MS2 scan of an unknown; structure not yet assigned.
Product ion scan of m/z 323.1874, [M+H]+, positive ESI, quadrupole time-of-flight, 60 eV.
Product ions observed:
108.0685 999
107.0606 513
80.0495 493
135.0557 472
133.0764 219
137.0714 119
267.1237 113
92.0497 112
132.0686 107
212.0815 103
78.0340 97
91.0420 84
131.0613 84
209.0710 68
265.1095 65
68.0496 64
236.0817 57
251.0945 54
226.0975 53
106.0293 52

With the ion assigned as [M+H]+, the free molecule has mass 323.1874 - 1.0073 = 322.1801.
25 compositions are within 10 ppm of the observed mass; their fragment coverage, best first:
C19H22N4O +2.4 ppm, 100%
C17H27N2O2P -2.8 ppm, 96%
C18H27ClN2O -3.3 ppm, 96%
C16H23FN4O2 -1.2 ppm, 88%
In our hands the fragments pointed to C19H22N4O: +2.4 ppm, RDBE 11.
Main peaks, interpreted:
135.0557 C7H7N2O+, loss of C12H16N2
133.0764 C8H9N2+, loss of C11H14N2O
108.0685 C6H8N2+, loss of C13H15N2O
107.0606 C6H7N2+, loss of C13H16N2O
80.0495 C5H6N+, loss of C14H17N3O
Structure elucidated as CNc1ccc(C(=O)N2CCN(CC3CC3)c3ccccc32)cn1; its formula is C19H22N4O.
